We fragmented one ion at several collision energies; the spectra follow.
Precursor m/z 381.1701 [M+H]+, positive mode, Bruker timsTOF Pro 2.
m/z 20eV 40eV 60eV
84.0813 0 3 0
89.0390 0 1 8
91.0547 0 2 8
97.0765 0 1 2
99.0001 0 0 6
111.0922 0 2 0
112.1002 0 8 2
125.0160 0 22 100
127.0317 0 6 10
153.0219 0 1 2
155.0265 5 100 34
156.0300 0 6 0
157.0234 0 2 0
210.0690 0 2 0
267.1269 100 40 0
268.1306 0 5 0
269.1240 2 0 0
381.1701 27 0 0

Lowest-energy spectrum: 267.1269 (C14H20ClN2O+) on top. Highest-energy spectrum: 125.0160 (C7H6Cl+) on top.
FRAGMENTS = 267.1269 C14H20ClN2O+; 155.0265 C8H8ClO+; 125.0160 C7H6Cl+
FORMULA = C18H25ClN4O3
SMILES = COCc1noc(C(C)N2CCN(Cc3cc(Cl)ccc3OC)CC2)n1
